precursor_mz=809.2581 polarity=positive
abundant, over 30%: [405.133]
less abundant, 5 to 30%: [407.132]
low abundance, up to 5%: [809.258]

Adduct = [2M+H]+
Formula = C19H21ClN4O4
Fragments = 405.133 C19H22ClN4O4+
Instrument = Bruker timsTOF Pro 2
Collision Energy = 20 eV
Ccs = 273.4
